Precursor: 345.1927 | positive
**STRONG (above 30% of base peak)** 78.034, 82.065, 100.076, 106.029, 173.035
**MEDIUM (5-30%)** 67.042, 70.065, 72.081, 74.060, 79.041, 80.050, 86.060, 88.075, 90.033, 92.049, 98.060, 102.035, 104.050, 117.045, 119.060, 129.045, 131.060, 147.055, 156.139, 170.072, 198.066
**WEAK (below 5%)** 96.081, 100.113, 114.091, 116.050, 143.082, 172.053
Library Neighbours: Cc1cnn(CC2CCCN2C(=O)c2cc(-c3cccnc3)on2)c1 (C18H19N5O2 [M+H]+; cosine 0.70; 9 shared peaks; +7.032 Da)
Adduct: [M+H]+
Formula: C18H24N4O3
Fragments: 173.035 C9H5N2O2+; 147.055 C8H7N2O+; 100.076 C5H10NO+; 98.060 C5H8NO+; 82.065 C5H8N+; 80.050 C5H6N+; 78.034 C5H4N+; 72.081 C4H10N+
Smiles: CC(C)CN1CCOC(CNC(=O)c2cc(-c3cccnc3)on2)C1
Instrument: Bruker timsTOF Pro 2
Collision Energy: 60 eV
Ccs: 193.3
